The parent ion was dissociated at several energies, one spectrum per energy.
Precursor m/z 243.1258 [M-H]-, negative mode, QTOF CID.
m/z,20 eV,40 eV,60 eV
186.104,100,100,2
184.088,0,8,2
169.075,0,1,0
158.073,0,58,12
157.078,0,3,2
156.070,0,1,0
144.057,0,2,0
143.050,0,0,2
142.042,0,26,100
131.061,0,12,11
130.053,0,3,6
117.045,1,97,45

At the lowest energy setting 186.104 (C11H12N3-) is the base peak; at the highest, 142.042 (C8H4N3-) is.
1. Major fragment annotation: 186.104 C11H12N3-; 158.073 C9H8N3-; 142.042 C8H4N3-; 131.061 C8H7N2-; 117.045 C7H5N2-
2. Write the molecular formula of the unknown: C13H16N4O
3. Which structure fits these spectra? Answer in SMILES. CNC(=O)N1CCCC1c1nc2ccccc2[nH]1
